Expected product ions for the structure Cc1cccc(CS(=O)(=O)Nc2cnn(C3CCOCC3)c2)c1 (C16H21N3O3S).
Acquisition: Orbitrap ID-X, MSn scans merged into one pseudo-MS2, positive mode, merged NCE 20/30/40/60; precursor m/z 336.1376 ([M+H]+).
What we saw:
Dominant: 105.070 [C8H9+], 336.137 [C16H22N3O3S+] | Intermediate: 43.018 [C2H3O+], 51.023 [C4H3+], 55.054 [C4H7+], 57.070 [C4H9+], 67.054 [C5H7+], 79.054 [C6H7+], 85.065 [C5H9O+], 95.049, 252.080 [C11H14N3O2S+], 272.176
